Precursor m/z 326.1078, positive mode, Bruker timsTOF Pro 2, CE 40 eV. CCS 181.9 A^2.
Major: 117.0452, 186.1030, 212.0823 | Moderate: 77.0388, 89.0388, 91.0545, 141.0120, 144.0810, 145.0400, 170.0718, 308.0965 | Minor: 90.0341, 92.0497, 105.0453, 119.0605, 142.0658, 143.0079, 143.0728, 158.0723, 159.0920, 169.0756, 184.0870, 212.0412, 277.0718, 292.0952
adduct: [M+H]+
formula: C16H15N5OS
smiles: Cc1cnc(NC(=O)c2nc(C3CC3)n(-c3ccccc3)n2)s1
name: 5-cyclopropyl-N-(5-methyl-1,3-thiazol-2-yl)-1-phenyl-1H-1,2,4-triazole-3-carboxamide
